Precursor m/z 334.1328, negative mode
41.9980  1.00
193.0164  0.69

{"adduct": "[M-H]-", "neutral_mass": "335.1401", "formula": "C17H22ClN3O2", "fragments": "41.9980 CNO-", "smiles": "CC1CCCN(C(=O)NC2CC(=O)N(c3ccc(Cl)cc3)C2)C1", "instrument": "Orbitrap ID-X", "collision_energy": "NCE 60"}
